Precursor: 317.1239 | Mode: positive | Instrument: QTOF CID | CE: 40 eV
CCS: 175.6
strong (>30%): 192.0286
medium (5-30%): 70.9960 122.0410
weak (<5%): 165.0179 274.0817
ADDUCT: [M+H]+
FORMULA: C16H17FN4S
SMILES: Cc1cnn(CCNCc2csc(-c3ccc(F)cc3)n2)c1
NAME: {[2-(4-fluorophenyl)-1,3-thiazol-4-yl]methyl}[2-(4-methyl-1H-pyrazol-1-yl)ethyl]amine
